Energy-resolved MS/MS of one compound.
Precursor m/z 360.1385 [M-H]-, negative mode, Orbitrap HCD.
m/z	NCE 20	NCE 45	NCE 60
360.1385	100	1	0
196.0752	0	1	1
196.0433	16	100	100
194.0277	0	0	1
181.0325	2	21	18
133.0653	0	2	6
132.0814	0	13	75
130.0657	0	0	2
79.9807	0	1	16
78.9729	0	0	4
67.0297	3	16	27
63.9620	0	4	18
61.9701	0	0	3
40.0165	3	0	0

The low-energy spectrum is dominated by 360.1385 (C18H22N3O3S-), the high-energy spectrum by 196.0433 (C9H10NO2S-).
Propose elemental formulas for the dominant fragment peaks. 196.0433 C9H10NO2S-, 181.0325 C9H9O2S-, 132.0814 C9H10N-, 79.9807 H2NO2S-, 67.0297 C3H3N2-, 63.9620 O2S-. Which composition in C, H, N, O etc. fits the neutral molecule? C18H23N3O3S. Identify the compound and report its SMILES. O=S(=O)(NC1CC(Cn2cccn2)CC1O)c1cccc(C2CC2)c1.
